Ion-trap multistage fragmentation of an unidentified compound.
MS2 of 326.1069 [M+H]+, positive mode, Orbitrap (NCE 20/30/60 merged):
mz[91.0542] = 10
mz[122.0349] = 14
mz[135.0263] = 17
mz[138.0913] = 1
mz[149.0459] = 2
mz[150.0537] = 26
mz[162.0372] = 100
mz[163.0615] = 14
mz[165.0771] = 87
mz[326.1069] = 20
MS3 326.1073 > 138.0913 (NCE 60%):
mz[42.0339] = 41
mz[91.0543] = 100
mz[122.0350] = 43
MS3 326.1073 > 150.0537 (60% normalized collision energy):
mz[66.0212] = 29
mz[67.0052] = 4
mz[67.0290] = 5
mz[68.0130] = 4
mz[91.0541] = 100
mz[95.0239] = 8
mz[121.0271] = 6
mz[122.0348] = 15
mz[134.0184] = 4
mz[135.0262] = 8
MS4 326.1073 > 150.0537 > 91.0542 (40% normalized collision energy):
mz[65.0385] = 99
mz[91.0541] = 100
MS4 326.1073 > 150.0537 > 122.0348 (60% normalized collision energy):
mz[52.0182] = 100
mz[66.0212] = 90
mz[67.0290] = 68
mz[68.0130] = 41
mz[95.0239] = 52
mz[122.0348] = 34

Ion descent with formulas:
C16H16N5OS+ -(C10H10NS)-> C6H6N4O+ -(CH2N)-> C5H4N3O+
So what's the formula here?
C16H15N5OS
What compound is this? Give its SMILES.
O=C(Nc1cnc(N(C)C)nc1)c1nc(-c2ccccc2)cs1
